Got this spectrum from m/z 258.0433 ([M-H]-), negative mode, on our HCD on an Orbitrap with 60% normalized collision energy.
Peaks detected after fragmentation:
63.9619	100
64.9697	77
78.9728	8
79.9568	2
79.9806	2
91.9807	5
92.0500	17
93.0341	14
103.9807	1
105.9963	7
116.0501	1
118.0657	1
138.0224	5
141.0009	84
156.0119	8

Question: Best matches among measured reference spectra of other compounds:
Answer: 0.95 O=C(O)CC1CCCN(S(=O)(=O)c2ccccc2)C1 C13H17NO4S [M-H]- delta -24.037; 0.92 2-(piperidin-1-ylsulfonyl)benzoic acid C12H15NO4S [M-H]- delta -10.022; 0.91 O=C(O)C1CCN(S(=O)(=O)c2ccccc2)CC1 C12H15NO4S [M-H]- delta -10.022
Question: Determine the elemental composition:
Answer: C10H13NO5S
Question: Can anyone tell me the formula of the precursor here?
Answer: C10H12NO5S-
Question: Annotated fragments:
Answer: 141.0009 C6H5O2S-; 64.9697 HO2S-; 63.9619 O2S-
Question: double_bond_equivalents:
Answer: 5
Question: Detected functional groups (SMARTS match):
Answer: carboxylic acid, methoxy, sulfonamide, benzene ring
Question: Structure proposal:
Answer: COCCNS(=O)(=O)c1ccccc1C(=O)O
